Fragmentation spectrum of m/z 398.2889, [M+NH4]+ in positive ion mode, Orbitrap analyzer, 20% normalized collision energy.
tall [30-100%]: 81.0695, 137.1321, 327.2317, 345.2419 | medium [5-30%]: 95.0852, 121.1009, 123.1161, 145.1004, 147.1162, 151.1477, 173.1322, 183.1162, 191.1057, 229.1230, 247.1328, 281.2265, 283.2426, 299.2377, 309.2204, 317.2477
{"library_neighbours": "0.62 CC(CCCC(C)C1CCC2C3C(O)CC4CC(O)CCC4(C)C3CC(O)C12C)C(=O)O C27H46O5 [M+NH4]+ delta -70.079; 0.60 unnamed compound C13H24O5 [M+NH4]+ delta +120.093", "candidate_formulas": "C16H37N4O4P (-0.4 ppm), C15H33FN6O4 (+0.9 ppm), C22H36O5 (-3.2 ppm), C16H34F2N6S (+4.5 ppm); 13 CHNOPSFCl formulas within 5 ppm", "formula": "C22H36O5", "fragments": "345.2419 C22H33O3+, 327.2317 C22H31O2+, 137.1321 C10H17+", "class": "Lipids and lipid-like molecules > Fatty Acyls > Fatty acids and conjugates", "smiles": "CCCCC(C)CC(O)C=CC1C(O)CC(=O)C1CCCCC=CC(=O)O", "name": "Limaprost"}
